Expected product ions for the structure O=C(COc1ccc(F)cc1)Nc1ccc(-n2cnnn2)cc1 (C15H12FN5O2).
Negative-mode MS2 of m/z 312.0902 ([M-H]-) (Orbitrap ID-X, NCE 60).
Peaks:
mz[41.9980] = 419 (CNO-), mz[91.0182] = 48 (C6H3O-), mz[111.0245] = 1000, mz[131.0481] = 693, mz[142.0403] = 53, mz[144.0559] = 36, mz[158.0351] = 35
